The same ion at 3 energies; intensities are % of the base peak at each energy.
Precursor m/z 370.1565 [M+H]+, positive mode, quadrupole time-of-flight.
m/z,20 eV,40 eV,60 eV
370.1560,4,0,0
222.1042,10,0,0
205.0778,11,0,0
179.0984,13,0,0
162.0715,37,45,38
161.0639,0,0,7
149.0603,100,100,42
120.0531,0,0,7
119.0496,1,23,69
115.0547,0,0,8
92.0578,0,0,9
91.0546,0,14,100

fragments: 222.1042 C11H13FN3O+, 205.0778 C11H10FN2O+, 179.0984 C10H12FN2+, 162.0715 C10H9FN+, 119.0496 C8H7O+, 91.0546 C7H7+
formula: C20H20FN3O3
smiles: CC(NC(=O)NCCc1c[nH]c2ccc(F)cc12)c1ccc2c(c1)OCO2
